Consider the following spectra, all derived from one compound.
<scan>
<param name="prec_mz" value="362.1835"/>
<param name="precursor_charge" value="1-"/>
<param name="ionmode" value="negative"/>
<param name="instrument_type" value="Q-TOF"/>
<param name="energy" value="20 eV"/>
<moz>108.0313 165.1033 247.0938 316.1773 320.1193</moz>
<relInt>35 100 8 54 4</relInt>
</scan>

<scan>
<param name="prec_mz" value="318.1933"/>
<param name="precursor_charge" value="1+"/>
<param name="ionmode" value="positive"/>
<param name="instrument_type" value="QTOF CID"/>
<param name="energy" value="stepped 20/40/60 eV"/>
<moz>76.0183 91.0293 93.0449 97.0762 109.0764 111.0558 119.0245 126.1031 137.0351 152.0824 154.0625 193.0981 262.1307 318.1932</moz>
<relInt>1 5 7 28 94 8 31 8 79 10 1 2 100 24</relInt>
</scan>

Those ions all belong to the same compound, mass 317.1853 from 362.1835 as [M+HCOO]-; 317.1860 from 318.1933 as [M+H]+.
Question: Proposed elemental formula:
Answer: C16H23N5O2
Question: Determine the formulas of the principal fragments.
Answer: from the [M+HCOO]- precursor, 316.1773 C16H22N5O2-, 165.1033 C9H13N2O-
Question: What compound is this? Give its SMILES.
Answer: Cc1c(CNC(=O)Nc2ccc(OCC(C)C)nc2)cnn1C
Question: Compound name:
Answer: 3-[(1,5-dimethyl-1H-pyrazol-4-yl)methyl]-1-[6-(2-methylpropoxy)pyridin-3-yl]urea
